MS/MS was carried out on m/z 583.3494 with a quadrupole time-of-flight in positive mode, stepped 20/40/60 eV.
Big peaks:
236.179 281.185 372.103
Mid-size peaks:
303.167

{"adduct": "[2M+Na]+", "formula": "C15H24N2O3", "precursor_ion": "C30H48N4NaO6+"}
